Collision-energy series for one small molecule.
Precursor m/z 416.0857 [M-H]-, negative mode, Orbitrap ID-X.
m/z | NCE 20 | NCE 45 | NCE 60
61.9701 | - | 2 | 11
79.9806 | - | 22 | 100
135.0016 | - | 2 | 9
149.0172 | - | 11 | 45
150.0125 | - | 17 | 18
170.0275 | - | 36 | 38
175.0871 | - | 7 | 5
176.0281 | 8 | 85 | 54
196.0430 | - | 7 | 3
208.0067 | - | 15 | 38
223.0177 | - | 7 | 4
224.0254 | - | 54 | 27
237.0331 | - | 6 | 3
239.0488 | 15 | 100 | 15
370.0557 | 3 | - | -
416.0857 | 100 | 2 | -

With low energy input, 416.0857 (C18H18N5O3S2-) is the prominent product ion; with high energy input, 79.9806 (H2NO2S-) is.
Fragment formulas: 239.0488 C10H11N2O3S-; 208.0067 C9H6NO3S-; 170.0275 C7H8NO2S-; 150.0125 C6H4N3S-; 149.0172 C7H5N2S-; 79.9806 H2NO2S-; 61.9701 NOS-. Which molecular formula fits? C18H19N5O3S2. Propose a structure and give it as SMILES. Cc1ccc(S(N)(=O)=O)cc1C(=O)N1CCN(c2ncnc3sccc23)CC1.
